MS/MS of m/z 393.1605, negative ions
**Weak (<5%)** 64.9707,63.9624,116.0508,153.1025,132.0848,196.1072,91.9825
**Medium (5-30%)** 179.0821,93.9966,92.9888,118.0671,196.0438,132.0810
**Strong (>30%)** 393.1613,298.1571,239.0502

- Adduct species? [M-H]-
- Neutral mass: 394.1675
- Molecular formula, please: C18H26N4O4S
- Which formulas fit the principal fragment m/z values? 298.1571 C17H20N3O2-, 196.0438 C9H10NO2S-, 179.0821 C9H11N2O2-, 132.0810 C9H10N-, 118.0671 C8H8N-, 93.9966 CH4NO2S-, 92.9888 CH3NO2S-, 64.9707 HO2S-
- Translate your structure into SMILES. CNS(=O)(=O)Cc1ccc(CNC(=O)N2CCCC3C(=O)N(C)CC32)cc1
- MS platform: Bruker timsTOF Pro 2
- Collision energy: stepped 20/40/60 eV
- CCS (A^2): 187.1
